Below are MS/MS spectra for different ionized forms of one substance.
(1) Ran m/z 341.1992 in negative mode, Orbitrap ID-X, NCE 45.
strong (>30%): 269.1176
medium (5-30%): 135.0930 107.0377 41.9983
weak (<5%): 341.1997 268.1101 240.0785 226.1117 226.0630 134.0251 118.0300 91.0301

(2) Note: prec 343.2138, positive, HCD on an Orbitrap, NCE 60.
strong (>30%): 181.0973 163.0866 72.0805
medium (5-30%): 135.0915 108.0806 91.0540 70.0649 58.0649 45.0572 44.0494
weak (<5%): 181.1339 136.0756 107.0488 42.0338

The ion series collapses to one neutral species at 342.2065 from 341.1992 as [M-H]-; 342.2065 from 343.2138 as [M+H]+.
formula	C19H26N4O2
fragments	from the [M+H]+ precursor, 163.0866 C9H11N2O+, 135.0915 C8H11N2+, 72.0805 C4H10N+, 58.0649 C3H8N+, 44.0494 C2H6N+
smiles	CN(C)CCOc1ccc(NC(=O)c2n[nH]c3c2CCCCC3)cc1
